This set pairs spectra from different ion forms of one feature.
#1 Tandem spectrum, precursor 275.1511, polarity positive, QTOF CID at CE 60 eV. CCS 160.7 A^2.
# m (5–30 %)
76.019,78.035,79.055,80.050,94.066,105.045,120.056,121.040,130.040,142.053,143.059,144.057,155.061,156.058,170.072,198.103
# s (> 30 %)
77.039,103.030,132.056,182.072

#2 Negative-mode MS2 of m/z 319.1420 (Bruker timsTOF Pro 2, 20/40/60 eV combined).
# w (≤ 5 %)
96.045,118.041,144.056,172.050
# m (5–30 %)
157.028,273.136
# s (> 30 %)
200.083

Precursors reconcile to 274.1438 from 275.1511 as [M+H]+, 274.1438 from 319.1420 as [M+HCOO]-.
1. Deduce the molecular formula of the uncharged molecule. C14H18N4O2
2. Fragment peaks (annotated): from the [M+H]+ precursor, 182.072 C11H8N3+; 156.058 C9H6N3+; 132.056 C7H6N3+; 103.030 C6H3N2+; 77.039 C6H5+
3. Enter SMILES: CNC(=O)CC1(O)CCCN(c2cccc(C#N)n2)C1
